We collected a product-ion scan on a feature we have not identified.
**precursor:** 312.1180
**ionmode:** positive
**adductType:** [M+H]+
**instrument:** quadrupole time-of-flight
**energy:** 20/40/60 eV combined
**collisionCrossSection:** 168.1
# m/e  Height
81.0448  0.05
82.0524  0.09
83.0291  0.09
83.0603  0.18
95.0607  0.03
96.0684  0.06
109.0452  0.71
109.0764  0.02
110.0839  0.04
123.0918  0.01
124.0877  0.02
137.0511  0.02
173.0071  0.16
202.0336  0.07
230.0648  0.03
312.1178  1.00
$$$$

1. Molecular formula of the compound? C14H18FN3O2S
2. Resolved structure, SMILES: Cc1ccc(F)cc1S(=O)(=O)NCCCn1ccnc1C
